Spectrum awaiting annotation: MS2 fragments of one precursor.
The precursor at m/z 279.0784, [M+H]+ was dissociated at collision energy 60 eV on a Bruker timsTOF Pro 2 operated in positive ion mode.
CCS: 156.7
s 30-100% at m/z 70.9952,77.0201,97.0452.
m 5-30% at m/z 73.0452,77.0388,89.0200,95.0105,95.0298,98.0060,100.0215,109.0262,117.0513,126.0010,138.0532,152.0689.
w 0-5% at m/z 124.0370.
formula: C11H13F3N2OS
smiles: c1(C(=O)N2CCCC(C(F)(F)F)C2)scnc1C
